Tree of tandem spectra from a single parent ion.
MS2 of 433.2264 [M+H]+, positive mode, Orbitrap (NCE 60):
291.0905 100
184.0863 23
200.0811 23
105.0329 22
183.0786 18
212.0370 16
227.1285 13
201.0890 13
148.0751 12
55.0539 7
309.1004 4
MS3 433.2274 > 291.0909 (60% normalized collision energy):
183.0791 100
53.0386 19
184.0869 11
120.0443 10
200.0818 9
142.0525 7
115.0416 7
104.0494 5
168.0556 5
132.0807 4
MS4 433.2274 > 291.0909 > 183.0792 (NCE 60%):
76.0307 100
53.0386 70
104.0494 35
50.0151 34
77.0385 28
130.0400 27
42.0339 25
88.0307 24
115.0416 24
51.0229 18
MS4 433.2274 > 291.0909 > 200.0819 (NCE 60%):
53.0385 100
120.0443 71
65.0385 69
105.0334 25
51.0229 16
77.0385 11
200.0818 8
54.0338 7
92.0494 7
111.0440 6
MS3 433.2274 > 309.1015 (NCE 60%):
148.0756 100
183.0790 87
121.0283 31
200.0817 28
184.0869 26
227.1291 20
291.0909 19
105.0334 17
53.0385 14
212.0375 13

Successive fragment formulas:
C22H33N4O3S+ -(C9H18O)-> C13H15N4O2S+ -(C2H6NO2S)-> C11H9N3+
C22H33N4O3S+ -(C9H18O)-> C13H15N4O2S+ -(C2H5NOS)-> C11H10N3O+
C22H33N4O3S+ -(C9H16)-> C13H17N4O3S+
FORMULA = C22H32N4O3S
SMILES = CCN(C1CCCCC1)S(=O)(=O)c1ccc(C(=O)Nc2cc(C)nn2C(C)C)cc1
